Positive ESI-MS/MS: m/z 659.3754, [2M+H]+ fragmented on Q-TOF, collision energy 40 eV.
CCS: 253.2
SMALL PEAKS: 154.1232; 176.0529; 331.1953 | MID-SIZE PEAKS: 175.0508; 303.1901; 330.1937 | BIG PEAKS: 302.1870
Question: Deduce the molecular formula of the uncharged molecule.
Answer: C17H23N5O2
Question: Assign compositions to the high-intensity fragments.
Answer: 330.1937 C17H24N5O2+; 154.1232 C9H16NO+
Question: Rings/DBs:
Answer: 9
Question: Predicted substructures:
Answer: amide; methoxy; benzene ring; piperidine
Question: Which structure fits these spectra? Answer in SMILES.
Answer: CCC1(C)CCCN(C(=O)c2ccc(OC)c(-n3cnnn3)c2)C1
Question: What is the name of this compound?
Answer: 3-ethyl-1-[4-methoxy-3-(1H-1,2,3,4-tetrazol-1-yl)benzoyl]-3-methylpiperidine
